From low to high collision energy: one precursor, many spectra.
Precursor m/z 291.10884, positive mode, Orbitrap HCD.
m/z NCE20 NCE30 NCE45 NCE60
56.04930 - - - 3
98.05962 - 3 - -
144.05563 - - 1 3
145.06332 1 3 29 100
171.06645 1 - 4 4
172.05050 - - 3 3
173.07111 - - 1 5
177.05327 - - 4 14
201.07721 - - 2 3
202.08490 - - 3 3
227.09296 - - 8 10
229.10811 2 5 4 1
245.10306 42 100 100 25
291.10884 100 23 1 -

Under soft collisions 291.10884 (C13H15N4O4+) leads; under hard collisions 145.06332 (C8H7N3+) leads.
Precursor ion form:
[M+H]+
For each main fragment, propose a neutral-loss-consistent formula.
245.10306 C12H13N4O2+, 227.09296 C12H11N4O+, 145.06332 C8H7N3+
MolecularFormula:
C13H14N4O4
Can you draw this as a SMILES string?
CC(O)(CNC(=O)c1ccc(-n2ccnc2)nc1)C(=O)O
